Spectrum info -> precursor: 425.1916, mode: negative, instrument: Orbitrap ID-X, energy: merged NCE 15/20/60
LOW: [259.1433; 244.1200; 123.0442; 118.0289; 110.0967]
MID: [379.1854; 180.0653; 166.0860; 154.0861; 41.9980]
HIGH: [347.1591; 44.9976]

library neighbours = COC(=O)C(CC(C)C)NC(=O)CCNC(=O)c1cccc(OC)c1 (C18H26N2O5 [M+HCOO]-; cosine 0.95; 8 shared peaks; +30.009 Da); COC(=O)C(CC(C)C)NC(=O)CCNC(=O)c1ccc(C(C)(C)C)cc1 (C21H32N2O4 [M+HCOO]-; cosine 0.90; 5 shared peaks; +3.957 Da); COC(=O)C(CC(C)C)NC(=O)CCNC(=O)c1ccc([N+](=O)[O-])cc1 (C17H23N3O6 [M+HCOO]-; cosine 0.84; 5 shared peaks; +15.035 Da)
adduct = [M+HCOO]-
formula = C19H28N2O6
diagnostic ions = 41.9980 = cyanate
groups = ester, amide, methoxy, benzene ring
smiles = COC(=O)C(CC(C)C)NC(=O)CCNC(=O)c1ccc(OC)c(OC)c1
